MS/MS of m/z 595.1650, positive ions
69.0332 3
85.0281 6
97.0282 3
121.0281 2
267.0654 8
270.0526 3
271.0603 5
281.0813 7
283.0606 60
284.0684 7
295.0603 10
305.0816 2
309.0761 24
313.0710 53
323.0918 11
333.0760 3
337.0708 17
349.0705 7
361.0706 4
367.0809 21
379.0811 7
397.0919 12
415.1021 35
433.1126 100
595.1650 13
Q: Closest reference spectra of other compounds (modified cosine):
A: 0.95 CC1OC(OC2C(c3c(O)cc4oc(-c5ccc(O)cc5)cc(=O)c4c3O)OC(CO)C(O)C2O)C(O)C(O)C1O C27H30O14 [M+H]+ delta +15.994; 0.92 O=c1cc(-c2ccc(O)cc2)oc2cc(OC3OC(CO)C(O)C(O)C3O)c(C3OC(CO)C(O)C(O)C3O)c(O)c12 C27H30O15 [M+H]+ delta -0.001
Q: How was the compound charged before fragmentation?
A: [M+H]+
Q: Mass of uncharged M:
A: 594.1585
Q: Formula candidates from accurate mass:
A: C21H31FN6O9S2 (-0.1 ppm), C27H30O15 (-1.3 ppm), C19H28ClF5N8O4S (+2.4 ppm), C19H36FN4O10PS2 (-2.9 ppm), C26H37Cl2FN2O4S2 (+3.6 ppm); 450 CHNOPSFCl formulas within 5 ppm
Q: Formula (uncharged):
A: C27H30O15
Q: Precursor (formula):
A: C27H31O15+
Q: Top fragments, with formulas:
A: 433.1126 C21H21O10+, 313.0710 C17H13O6+, 283.0606 C16H11O5+
Q: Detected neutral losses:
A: C6H10O5 (an anhydrohexose) to 433.1126
Q: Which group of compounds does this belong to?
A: Phenylpropanoids and polyketides > Flavonoids
Q: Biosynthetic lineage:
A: Shikimates and Phenylpropanoids; Flavonoids; Flavones
Q: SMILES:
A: O=c1cc(-c2ccc(O)cc2)oc2cc(O)c(C3OC(CO)C(O)C(O)C3OC3OC(CO)C(O)C(O)C3O)c(O)c12
Q: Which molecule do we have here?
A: Meloside A
Q: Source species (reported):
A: Cucumis sativus, Cucumis melo
Q: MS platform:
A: Orbitrap ID-X
Q: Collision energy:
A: NCE 15/20/30/60 merged
